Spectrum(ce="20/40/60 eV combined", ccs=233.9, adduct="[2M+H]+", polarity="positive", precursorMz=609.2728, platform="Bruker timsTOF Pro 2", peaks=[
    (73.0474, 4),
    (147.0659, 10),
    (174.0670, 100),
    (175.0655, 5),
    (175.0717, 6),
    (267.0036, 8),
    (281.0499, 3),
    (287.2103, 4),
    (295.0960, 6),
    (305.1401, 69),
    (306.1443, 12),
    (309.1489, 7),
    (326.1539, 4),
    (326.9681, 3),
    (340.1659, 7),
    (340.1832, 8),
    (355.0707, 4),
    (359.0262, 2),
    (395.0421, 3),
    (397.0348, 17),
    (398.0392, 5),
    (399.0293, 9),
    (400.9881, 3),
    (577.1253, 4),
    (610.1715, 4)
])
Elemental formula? C18H16N4O. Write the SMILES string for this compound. C#Cc1cccc(CNC(=O)c2cnn3c(C)cc(C)nc23)c1.
